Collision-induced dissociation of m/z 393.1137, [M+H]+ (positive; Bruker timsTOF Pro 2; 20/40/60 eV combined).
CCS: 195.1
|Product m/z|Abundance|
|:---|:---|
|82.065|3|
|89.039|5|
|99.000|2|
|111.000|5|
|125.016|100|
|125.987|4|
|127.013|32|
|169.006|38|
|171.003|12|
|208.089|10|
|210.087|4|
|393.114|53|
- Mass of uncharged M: 392.1058
- Which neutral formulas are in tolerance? C20H22Cl2N2O2 (+1.5 ppm), C17H21N4O3PS (-2.0 ppm), C18H21ClN4O2S (-2.4 ppm), C12H18F5N4O3P (+7.0 ppm), C16H18Cl2N8 (+8.4 ppm); 176 CHNOPSFCl formulas within 10 ppm
- Assigned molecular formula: C20H22Cl2N2O2
- Fragment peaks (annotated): 208.089 C12H15ClN+, 169.006 C8H6ClO2+, 125.016 C7H6Cl+, 111.000 C6H4Cl+, 89.039 C7H5+
- Is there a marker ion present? 125.016 = chlorobenzyl
- Annotated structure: COc1ccc(Cl)cc1C(=O)NC1CCN(Cc2ccc(Cl)cc2)CC1
